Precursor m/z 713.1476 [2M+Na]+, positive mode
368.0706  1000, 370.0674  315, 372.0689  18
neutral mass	345.0802
formula	C15H20ClNO4S
instrument	Bruker timsTOF Pro 2
collision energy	20 eV
ccs	254.3
